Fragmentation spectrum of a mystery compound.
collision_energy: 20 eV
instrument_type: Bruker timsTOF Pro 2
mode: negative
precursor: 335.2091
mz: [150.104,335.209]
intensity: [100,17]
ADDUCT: [M-H]-
FRAGMENTS: 150.104 C8H12N3-
FORMULA: C17H28N4O3
GROUPS: methoxy; urea; piperidine; pyrazole
SMILES: COCC1(CNC(=O)N2CCCCC2c2cc[nH]n2)CCOCC1
